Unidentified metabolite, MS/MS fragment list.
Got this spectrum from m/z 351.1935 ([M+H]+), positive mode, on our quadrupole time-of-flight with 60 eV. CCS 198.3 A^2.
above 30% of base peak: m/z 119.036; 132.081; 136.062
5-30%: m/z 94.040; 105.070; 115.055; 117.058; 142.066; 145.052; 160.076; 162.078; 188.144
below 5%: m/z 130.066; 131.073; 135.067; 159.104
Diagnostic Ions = 136.062 = protonated adenine
Formula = C19H22N6O
Rdbe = 12
Smiles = CC(C(=O)Nc1ccc2c(c1)CCCCC2)n1cnc2c(N)ncnc21
